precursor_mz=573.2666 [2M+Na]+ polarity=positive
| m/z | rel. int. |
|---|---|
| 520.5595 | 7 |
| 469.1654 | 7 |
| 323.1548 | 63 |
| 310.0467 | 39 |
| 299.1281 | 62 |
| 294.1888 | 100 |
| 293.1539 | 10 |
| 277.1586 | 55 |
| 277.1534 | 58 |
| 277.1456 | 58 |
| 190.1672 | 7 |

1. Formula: C13H17N5O2
2. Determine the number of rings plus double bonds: 8
3. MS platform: Bruker timsTOF Pro 2
4. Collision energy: 20/40/60 eV combined
